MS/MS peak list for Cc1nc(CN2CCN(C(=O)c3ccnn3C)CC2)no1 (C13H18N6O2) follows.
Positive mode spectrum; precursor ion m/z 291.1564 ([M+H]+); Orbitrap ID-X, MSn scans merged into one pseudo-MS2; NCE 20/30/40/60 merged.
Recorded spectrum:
54.0338 17
109.0396 100
123.0552 5
152.0818 32
164.0819 8
178.0976 16
207.1241 73
291.1561 4
